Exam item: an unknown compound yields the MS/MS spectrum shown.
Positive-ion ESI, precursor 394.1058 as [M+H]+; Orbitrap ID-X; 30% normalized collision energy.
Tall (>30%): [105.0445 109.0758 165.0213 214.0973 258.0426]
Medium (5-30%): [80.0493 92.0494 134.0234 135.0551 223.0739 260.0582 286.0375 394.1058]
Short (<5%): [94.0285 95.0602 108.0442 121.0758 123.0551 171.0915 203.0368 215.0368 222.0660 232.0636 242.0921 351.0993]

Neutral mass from [M+H]+: 394.1058 - 1.0073 = 393.0985 Da.
Elemental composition C20H16ClN5O2 (-1.9 ppm, RDBE 15), picked from 77 formulas within 5 ppm.
Explained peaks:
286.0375 C14H9ClN3O2+, loss of C6H8N2
260.0582 C13H11ClN3O+, loss of C7H6N2O
258.0426 C13H9ClN3O+, loss of C7H8N2O
214.0973 C12H12N3O+, loss of C8H5ClN2O
165.0213 C8H6ClN2+, loss of C12H11N3O2
135.0551 C7H7N2O+, loss of C13H10ClN3O
109.0758 C6H9N2+, loss of C14H8ClN3O2
105.0445 C6H5N2+, loss of C14H12ClN3O2
80.0493 C5H6N+, loss of C15H11ClN4O2
The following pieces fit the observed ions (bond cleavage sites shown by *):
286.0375 *C(=O)c1cccn1Cc1noc(-c2ccc(Cl)cc2)n1
260.0582 *c1cccn1Cc1noc(-c2ccc(Cl)cc2)n1
258.0426 *c1cccn1Cc1noc(-c2ccc(Cl)cc2)n1
214.0973 *Cn1cccc1C(=O)NCc1cccnc1
We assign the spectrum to 1-{[5-(4-CHLOROPHENYL)-1,2,4-OXADIAZOL-3-YL]METHYL}-N-[(PYRIDIN-3-YL)METHYL]-1H-PYRROLE-2-CARBOXAMIDE, formula C20H16ClN5O2, SMILES O=C(NCc1cccnc1)c1cccn1Cc1noc(-c2ccc(Cl)cc2)n1.
